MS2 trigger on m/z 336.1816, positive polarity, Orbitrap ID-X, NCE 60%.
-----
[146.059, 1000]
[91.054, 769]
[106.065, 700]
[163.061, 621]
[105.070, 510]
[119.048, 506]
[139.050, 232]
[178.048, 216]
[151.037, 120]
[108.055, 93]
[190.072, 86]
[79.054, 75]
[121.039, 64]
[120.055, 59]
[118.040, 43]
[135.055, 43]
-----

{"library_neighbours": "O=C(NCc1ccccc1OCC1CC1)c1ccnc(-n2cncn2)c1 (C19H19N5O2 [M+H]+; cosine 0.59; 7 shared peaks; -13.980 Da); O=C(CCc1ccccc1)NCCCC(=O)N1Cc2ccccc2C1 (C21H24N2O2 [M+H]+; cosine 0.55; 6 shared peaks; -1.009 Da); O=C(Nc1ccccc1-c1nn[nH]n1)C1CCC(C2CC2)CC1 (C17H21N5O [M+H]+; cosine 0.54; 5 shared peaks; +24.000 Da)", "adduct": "[M+H]+", "candidate_formulas": "C11H22F5N5O (-0.4 ppm), C19H21N5O (-0.9 ppm), C11H23ClFN9 (-1.7 ppm), C16H22FN5O2 (-4.3 ppm); 12 CHNOPSFCl formulas within 5 ppm", "formula": "C19H21N5O", "fragments": "190.072 C8H8N5O+; 146.059 C7H6N4+; 106.065 C7H8N+; 91.054 C7H7+; 79.054 C6H7+", "rdbe": "12", "groups": "amide, benzene ring, pyridine", "smiles": "n1ccc(C(=O)NC(c2ccccc2)C(C)(C)C)cc1-n1cncn1"}
